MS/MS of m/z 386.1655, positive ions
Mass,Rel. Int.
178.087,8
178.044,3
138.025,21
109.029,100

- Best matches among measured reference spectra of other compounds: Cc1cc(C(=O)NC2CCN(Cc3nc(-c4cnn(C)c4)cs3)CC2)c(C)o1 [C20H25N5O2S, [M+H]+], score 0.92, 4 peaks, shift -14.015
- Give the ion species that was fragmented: [M+H]+
- Candidate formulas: C19H23N5O2S (+2.5 ppm), C13H26Cl2FN7O (+5.8 ppm), C14H23F4N5OS (+5.9 ppm), C21H24ClN3O2 (+6.5 ppm), C18H22F3N3O3 (-8.1 ppm); 88 CHNOPSFCl formulas within 10 ppm
- What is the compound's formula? C19H23N5O2S
- Compound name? 2-methyl-N-(1-{[4-(1-methyl-1H-pyrazol-4-yl)-1,3-thiazol-2-yl]methyl}piperidin-4-yl)furan-3-carboxamide
- SMILES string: Cc1occc1C(=O)NC1CCN(Cc2nc(-c3cnn(C)c3)cs2)CC1
- Instrument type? Bruker timsTOF Pro 2
- Collision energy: 60 eV
- Collision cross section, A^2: 193.8
